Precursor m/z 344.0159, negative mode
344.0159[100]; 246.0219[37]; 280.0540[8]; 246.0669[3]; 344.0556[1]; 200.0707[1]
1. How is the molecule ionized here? [M-H]-
2. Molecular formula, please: C15H11N3O3S2
3. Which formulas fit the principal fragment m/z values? 246.0219 C12H8NO3S-
4. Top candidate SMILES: CN1C(=O)c2cccc3c(S(=O)(=O)Nc4nccs4)ccc1c23
5. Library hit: 1-methyl-2-oxo-N-(1,3-thiazol-2-yl)-1,2-dihydrobenzo[cd]indole-6-sulfonamide
6. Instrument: Orbitrap ID-X
7. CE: NCE 20
